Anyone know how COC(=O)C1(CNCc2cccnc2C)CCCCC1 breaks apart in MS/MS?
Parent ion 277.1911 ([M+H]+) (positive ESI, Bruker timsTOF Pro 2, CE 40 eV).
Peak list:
106.066 100 C7H8N+
79.055 10 C6H7+
77.040 8 C6H5+
108.081 2 C7H10N+
Ion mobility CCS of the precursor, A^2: 168.2
